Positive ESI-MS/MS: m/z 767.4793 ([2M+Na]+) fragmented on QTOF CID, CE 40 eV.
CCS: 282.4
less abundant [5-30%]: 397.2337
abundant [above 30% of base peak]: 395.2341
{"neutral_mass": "372.2447", "formula": "C19H36N2O3S", "precursor_ion": "C38H72N4NaO6S2+", "fragments": "395.2341 C19H36N2NaO3S+"}
